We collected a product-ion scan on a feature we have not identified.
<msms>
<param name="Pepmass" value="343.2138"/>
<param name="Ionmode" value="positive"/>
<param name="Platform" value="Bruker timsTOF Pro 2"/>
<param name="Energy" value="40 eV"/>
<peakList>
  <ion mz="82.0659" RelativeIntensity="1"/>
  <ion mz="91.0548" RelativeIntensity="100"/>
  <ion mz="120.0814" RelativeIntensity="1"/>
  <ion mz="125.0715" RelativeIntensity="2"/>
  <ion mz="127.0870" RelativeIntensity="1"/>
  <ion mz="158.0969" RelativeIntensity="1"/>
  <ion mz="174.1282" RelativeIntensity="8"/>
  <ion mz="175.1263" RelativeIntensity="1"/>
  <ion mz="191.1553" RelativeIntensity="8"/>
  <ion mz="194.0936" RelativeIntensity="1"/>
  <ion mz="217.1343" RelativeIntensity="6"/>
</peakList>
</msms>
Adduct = [M+H]+
Formula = C19H26N4O2
Name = 1-(1-benzyl-4-methylpyrrolidin-3-yl)-3-(3-ethyl-5-methyl-1,2-oxazol-4-yl)urea
Smiles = CCc1noc(C)c1NC(=O)NC1CN(Cc2ccccc2)CC1C
